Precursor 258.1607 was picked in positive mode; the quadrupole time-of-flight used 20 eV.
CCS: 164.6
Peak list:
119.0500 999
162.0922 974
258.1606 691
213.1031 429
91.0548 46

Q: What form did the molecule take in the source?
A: [M+H]+
Q: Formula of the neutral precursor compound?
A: C15H19N3O
Q: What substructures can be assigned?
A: amide, benzene ring, pyrazole
Q: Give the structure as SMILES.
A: CCNC(=O)c1cccc(Cn2nc(C)cc2C)c1
Q: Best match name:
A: 3-[(3,5-dimethyl-1H-pyrazol-1-yl)methyl]-N-ethylbenzamide
